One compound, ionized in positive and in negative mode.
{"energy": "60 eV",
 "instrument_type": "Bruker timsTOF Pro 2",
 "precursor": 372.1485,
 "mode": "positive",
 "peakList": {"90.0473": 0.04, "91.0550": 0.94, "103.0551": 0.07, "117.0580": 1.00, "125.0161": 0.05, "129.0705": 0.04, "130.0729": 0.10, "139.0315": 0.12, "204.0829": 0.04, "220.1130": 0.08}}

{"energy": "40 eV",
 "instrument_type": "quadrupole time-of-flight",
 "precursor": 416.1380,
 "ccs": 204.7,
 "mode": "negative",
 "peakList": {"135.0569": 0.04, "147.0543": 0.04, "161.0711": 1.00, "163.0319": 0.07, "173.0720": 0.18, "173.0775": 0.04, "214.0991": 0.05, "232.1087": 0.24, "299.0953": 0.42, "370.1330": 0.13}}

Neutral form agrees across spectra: 371.1412 from 372.1485 as [M+H]+; 371.1398 from 416.1380 as [M+HCOO]-.
Q: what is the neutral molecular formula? C20H22ClN3O2. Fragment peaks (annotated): from the [M+HCOO]- precursor, 370.1330 C20H21ClN3O2-; 299.0953 C17H16ClN2O-; 232.1087 C12H14N3O2-; 173.0720 C10H9N2O-; 161.0711 C9H9N2O-. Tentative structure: NC(=O)CCNC(=O)c1cccc(NC2CC(c3ccccc3Cl)C2)c1.
